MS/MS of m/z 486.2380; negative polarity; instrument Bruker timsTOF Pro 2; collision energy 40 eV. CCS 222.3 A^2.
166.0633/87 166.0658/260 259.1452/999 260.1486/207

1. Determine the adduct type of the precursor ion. [M+HCOO]-
2. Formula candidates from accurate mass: C22H36ClN3O4 (+0.8 ppm), C18H37F2N5OS2 (-2.2 ppm), C28H31N3O2 (-4.1 ppm), C15H30F3N9O3 (-5.8 ppm); 88 CHNOPSFCl formulas within 10 ppm
3. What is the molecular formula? C28H31N3O2
4. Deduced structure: c12ccccc1n(CC(O)CN1CCC(C(=O)NCc3ccccc3)CC1)c1ccccc21
5. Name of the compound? N-benzyl-1-[3-(9H-carbazol-9-yl)-2-hydroxypropyl]piperidine-4-carboxamide
